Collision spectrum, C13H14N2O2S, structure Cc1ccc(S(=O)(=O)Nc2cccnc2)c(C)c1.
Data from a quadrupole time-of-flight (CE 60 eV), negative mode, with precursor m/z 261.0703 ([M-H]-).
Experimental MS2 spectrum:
mz|Height %
91.031|100
92.038|9
93.047|36
123.028|14
151.023|3
CCS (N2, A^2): 158.0
